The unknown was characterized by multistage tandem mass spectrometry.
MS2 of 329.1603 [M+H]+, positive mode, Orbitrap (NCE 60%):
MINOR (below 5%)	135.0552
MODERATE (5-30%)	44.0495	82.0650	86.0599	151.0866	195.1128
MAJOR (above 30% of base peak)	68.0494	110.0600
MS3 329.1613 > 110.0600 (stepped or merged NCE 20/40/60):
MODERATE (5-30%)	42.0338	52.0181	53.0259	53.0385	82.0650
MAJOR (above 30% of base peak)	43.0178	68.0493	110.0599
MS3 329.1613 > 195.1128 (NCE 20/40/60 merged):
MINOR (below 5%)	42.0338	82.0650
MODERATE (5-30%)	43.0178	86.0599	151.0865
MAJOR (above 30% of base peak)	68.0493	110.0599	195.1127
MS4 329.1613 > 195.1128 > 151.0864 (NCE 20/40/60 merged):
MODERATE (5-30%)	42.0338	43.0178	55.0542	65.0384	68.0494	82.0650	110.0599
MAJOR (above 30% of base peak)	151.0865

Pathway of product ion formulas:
C17H21N4O3+ -(C11H13N3O2)-> C6H8NO+
C17H21N4O3+ -(C7H6N2O)-> C10H15N2O2+ -(C2H4O)-> C8H11N2O+
{"formula": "C17H20N4O3", "smiles": "Cc1noc(C)c1CCC(=O)NCCn1cc(-c2ccco2)cn1"}
